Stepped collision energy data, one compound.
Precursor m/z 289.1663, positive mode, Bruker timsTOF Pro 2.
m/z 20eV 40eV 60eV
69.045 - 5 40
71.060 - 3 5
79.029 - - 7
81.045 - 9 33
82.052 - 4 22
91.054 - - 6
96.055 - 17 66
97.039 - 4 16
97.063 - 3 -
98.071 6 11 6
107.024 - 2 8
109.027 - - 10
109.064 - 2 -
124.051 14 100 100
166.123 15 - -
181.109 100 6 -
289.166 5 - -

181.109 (C8H13N4O+) is most intense at low collision energy but is overtaken by 124.051 (C5H6N3O+) at high collision energy.
1. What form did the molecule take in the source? [M+H]+
2. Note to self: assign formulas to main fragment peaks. 181.109 C8H13N4O+; 166.123 C10H16NO+; 124.051 C5H6N3O+; 98.071 C4H8N3+; 97.039 C4H5N2O+; 96.055 C4H6N3+; 82.052 C4H6N2+; 81.045 C4H5N2+
3. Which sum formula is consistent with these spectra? C15H20N4O2
4. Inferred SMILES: Cc1cccc(OC(C)CNC(=O)Nc2cnn(C)c2)c1
